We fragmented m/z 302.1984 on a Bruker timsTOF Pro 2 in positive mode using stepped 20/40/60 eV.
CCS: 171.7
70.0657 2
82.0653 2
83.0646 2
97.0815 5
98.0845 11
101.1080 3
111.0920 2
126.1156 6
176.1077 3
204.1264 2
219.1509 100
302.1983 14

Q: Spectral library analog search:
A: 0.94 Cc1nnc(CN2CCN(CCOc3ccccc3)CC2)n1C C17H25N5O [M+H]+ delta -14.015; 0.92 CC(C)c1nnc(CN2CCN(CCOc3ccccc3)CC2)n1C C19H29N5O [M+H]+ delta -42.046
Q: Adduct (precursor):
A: [M+H]+
Q: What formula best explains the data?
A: C16H23N5O
Q: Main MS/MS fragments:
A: 219.1509 C13H19N2O+; 126.1156 C7H14N2+; 98.0845 C5H10N2+
Q: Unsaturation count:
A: 8
Q: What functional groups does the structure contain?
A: tertiary amine, benzene ring, piperazine
Q: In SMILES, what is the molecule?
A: Cn1cnnc1CN1CCN(CCOc2ccccc2)CC1
